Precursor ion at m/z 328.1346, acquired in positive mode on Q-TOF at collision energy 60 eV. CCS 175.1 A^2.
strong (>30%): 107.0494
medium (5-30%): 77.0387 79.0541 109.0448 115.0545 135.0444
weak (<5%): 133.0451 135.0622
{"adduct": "[M+H]+", "neutral_mass": "327.1271", "fragments": "135.0444 C8H7O2+, 115.0545 C9H7+, 109.0448 C7H6F+, 107.0494 C7H7O+, 77.0387 C6H5+", "diagnostic_ions": "109.0448 = fluorobenzyl; 77.0387 = phenyl", "formula": "C19H18FNO3", "smiles": "CN(Cc1ccc(C(=O)O)cc1)C(=O)C1(c2ccccc2F)CC1"}
